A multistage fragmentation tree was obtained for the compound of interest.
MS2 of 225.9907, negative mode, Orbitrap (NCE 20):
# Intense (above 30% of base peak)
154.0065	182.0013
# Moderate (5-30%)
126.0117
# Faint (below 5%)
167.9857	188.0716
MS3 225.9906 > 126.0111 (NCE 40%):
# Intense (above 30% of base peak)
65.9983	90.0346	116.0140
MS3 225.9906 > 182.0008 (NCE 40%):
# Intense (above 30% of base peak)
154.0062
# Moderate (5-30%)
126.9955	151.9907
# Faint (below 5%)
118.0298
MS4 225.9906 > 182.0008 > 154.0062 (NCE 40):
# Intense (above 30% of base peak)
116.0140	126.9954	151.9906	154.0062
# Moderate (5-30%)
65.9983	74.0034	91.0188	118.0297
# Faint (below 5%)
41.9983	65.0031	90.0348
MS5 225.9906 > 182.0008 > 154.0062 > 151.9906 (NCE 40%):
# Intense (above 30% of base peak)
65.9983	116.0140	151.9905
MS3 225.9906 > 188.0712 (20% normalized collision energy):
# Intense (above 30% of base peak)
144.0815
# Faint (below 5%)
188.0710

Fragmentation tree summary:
C9H5ClNO4- -(C3O4)-> C6H5ClN-
C9H5ClNO4- -(CO2)-> C8H5ClNO2- -(CO)-> C7H5ClNO- -(H2)-> C7H3ClNO-
Identify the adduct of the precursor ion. [M-H]-. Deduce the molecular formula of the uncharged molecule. C9H6ClNO4. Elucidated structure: C(=O)(O)Cn1c(=O)oc2ccc(Cl)cc21. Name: (5-Chloro-2-oxo-benzooxazol-3-yl)-acetic acid.
